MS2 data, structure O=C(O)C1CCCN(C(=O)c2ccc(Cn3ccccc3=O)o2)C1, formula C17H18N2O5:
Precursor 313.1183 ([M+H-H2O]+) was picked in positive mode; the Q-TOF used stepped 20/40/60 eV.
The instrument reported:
ms2 <- data.frame(mz = c(218.0831, 81.0338, 190.0876, 94.0670, 97.0298, 202.0500, 67.0555, 80.0493, 158.0619, 116.0471, 219.0806),
  intensity = c(1.00, 0.58, 0.32, 0.08, 0.06, 0.06, 0.05, 0.05, 0.04, 0.03, 0.03),
  ion = c("C12H12NO3+", "C5H5O+", "C11H12NO2+", "C6H8N+", "C5H5O2+", "C11H8NO3+", "C5H7+", "C5H6N+", "C10H8NO+", NA, NA))
Ion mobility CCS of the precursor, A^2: 164.7
